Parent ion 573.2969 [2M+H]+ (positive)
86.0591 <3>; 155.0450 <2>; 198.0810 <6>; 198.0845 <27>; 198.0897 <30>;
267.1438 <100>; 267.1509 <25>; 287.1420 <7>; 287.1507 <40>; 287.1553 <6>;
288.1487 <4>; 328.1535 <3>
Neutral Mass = 286.1441
Formula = C12H19FN4O3
Precursor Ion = C24H39F2N8O6+
Smiles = Cc1noc(COCC(=O)N2CCNCC(C)(F)C2)n1
Instrument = Bruker timsTOF Pro 2
Collision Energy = 40 eV
Ccs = 227.2
